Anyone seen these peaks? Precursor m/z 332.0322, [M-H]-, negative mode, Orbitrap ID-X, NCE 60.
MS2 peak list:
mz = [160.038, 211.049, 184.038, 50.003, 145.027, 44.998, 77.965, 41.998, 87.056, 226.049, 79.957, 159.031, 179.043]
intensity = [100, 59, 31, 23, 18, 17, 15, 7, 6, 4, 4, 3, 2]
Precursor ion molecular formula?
C12H9F3N3O3S-
Determine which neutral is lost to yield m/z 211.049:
C2H3NO3S
Which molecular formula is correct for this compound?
C12H10F3N3O3S
Top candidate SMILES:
CC(=O)NS(=O)(=O)c1cnn(-c2cccc(C(F)(F)F)c2)c1
Give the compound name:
N-({1-[3-(trifluoromethyl)phenyl]-1H-pyrazol-4-yl}sulfonyl)acetamide
